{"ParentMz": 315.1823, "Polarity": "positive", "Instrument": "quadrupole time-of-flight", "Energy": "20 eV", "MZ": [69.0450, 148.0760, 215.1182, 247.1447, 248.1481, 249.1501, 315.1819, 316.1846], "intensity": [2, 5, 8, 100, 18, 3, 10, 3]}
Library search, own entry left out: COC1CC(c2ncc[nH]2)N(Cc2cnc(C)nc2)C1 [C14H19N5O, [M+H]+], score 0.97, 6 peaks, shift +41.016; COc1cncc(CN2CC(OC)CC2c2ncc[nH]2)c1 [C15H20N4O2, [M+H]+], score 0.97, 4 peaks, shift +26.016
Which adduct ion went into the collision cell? [M+H]+
Formula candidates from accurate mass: C17H22N4O2 (+2.4 ppm), C15H27N2O3P (-2.9 ppm), C13H28ClFN2O3 (-7.1 ppm), C14H26N4O2S (-8.4 ppm); 28 CHNOPSFCl formulas within 10 ppm
Neutral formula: C17H22N4O2
Enter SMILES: CNC(=O)c1ccc(CN2CC(OC)CC2c2ncc[nH]2)cc1
